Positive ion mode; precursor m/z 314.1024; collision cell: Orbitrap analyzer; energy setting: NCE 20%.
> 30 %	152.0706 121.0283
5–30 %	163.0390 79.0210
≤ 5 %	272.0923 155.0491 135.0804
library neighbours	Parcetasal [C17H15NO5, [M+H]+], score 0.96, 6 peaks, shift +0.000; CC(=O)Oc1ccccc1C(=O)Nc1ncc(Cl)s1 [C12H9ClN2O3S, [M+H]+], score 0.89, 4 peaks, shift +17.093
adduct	[M+H]+
neutral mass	313.0950
formula	C17H15NO5
fragments	163.0390 C9H7O3+; 152.0706 C8H10NO2+; 121.0283 C7H5O2+
smiles	c1cc(OC(=O)c2ccccc2OC(C)=O)ccc1NC(C)=O
name	Benorilate
